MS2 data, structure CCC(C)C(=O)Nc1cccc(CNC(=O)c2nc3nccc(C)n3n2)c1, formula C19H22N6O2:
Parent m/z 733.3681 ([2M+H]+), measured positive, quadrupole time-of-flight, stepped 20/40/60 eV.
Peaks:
[106.0657,8] (C7H8N+)
[190.1231,42] (C12H16NO+)
[283.1302,35] (C14H15N6O+)
[349.1763,4] (C19H21N6O+)
[367.1882,100] (C19H23N6O2+)
